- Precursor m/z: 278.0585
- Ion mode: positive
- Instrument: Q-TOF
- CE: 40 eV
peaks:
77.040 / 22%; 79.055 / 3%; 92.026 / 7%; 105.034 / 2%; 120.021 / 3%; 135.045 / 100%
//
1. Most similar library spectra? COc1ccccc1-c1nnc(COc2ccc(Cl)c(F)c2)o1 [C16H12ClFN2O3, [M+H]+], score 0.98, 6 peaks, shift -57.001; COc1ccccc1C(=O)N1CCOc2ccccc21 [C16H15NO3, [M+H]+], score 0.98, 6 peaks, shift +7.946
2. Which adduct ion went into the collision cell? [M+H]+
3. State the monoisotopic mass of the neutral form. 277.0506
4. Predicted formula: C14H12ClNO3
5. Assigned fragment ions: 135.045 C8H7O2+; 77.040 C6H5+
6. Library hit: N-(3-chloro-4-hydroxyphenyl)-2-methoxybenzamide
7. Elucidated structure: COc1ccccc1C(=O)Nc1ccc(O)c(Cl)c1
